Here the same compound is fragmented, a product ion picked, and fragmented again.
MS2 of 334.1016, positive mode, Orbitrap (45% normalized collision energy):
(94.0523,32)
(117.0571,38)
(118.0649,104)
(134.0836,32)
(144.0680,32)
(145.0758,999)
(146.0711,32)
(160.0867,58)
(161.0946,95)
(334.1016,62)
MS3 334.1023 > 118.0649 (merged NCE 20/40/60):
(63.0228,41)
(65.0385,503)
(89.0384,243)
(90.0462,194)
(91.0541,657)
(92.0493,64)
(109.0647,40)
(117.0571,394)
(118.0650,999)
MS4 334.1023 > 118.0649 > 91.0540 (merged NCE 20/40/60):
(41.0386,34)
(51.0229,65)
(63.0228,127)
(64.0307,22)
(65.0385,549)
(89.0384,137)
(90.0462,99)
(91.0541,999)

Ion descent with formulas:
C16H17FN3O2S+ -(C8H9FN2O2S)-> C8H8N+ -(CHN)-> C7H7+
ADDUCT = [M+H]+
FORMULA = C16H16FN3O2S
NAME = (5R,8S)-10-((4-fluoro-3-methylphenyl)sulfonyl)-6,7,8,9-tetrahydro-5H-5,8-epiminocyclohepta[d]pyrimidine
SMILES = Cc1cc(S(=O)(=O)N2C3CCC2c2cncnc2C3)ccc1F
